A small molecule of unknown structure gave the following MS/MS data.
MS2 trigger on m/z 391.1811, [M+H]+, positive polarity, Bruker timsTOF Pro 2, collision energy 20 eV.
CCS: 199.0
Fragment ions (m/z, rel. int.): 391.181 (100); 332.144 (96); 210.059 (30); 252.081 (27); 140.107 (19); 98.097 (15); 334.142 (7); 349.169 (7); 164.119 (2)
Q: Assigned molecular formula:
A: C19H26N4O3S
Q: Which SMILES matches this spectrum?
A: C1CCC(NC(C)=O)(c2noc(-c3sc(C4CCCOC4)nc3C)n2)CC1
